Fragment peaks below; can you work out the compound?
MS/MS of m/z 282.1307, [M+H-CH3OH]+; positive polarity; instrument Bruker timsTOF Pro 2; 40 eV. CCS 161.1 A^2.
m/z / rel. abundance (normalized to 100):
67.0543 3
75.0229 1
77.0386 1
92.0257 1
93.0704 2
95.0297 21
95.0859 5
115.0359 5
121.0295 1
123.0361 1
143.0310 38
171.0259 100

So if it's [M+H-CH3OH]+, the molecule itself is 282.1307 + 31.0189 = 313.1496 Da.
28 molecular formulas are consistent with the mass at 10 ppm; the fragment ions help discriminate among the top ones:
C9H21F2N7OS 0.0 ppm, 98%
C16H21F2NO3 +2.2 ppm, 99%
C10H22F2N5O2P +5.5 ppm, 99%
C19H20FNO2 +5.8 ppm, 96%
Equal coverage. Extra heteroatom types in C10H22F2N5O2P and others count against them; C16H21F2NO3 stands (+2.2 ppm, RDBE 6).
Interpreting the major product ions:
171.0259 C8H5F2O2+, loss of C7H13N
143.0310 C7H5F2O+, loss of C8H13NO
115.0359 C6H5F2+, loss of C9H13NO2
95.0859 C7H11+, loss of C8H7F2NO2
95.0297 C6H4F+, loss of C9H14FNO2
Candidate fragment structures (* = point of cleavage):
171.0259 *C(=O)c1cccc(OC(F)F)c1
143.0310 *c1cccc(OC(F)F)c1
What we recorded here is 1-[3-(difluoromethoxy)benzoyl]-4-methoxy-4-methylazepane, with formula C16H21F2NO3 and SMILES COC1(C)CCCN(C(=O)c2cccc(OC(F)F)c2)CC1.
